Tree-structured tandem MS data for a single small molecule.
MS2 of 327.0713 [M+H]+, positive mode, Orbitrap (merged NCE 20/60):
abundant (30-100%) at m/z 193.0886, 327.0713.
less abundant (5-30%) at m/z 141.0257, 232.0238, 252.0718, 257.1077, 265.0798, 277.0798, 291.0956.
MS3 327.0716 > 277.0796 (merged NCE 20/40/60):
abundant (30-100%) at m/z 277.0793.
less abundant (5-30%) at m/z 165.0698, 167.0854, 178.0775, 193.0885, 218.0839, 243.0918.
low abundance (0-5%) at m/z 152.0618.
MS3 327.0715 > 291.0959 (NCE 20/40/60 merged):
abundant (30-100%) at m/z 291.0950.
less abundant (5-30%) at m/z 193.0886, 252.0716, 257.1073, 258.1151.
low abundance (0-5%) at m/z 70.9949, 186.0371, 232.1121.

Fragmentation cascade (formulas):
C18H16ClN2S+ -(CH3Cl)-> C17H13N2S+
C18H16ClN2S+ -(ClH)-> C18H15N2S+
What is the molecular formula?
C18H15ClN2S
Canonical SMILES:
ClC1CSc2nc(-c3ccccc3)c(-c3ccccc3)n2C1
